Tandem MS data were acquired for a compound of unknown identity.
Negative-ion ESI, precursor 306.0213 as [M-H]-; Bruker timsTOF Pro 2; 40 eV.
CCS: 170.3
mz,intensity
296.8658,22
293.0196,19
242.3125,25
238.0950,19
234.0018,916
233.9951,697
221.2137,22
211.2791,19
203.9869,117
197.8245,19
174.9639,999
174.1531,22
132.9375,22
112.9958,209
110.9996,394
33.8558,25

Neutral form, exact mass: 307.0281. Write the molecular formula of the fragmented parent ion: C11H13ClNO5S-. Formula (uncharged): C11H14ClNO5S. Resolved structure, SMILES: S(=O)(=O)(c1cc(Cl)ccc1OC)N(C)CCC(=O)O.
